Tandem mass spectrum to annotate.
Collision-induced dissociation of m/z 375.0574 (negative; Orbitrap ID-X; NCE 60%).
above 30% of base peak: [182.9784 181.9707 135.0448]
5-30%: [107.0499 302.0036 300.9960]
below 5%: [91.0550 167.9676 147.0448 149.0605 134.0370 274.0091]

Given [M-H]-, one obtains M = 375.0574 + 1.0073 = 376.0647 Da.
91 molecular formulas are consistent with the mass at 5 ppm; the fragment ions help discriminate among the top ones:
C17H17N2O4PS 0.0 ppm, 100%
C18H17ClN2O3S -0.4 ppm, 97%
C9H19ClFN6O3PS -0.7 ppm, 94%
C10H17N8O2PS2 -1.8 ppm, 97%
C13H18Cl2N6OS +1.8 ppm, 97%
The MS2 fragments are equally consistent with C18H17ClN2O3S and with C17H17N2O4PS; C18H17ClN2O3S is the formula (-0.4 ppm, RDBE 11).
Diagnostic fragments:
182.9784 C7H4ClN2S-, loss of C11H12O3
181.9707 C7H3ClN2S-, loss of C11H13O3
167.9676 C7H3ClNS-, loss of C11H13NO3
149.0605 C9H9O2-, loss of C9H7ClN2OS
147.0448 C9H7O2-, loss of C9H9ClN2OS
135.0448 C8H7O2-, loss of C10H9ClN2OS
107.0499 C7H7O-, loss of C11H9ClN2O2S
91.0550 C7H7-, loss of C11H9ClN2O3S
Conclusion: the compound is COc1ccc(CCC(=O)Nc2nc3ccc(Cl)cc3s2)cc1OC, formula C18H17ClN2O3S.
Any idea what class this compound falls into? Benzenoids > Benzene and substituted derivatives > Methoxybenzenes
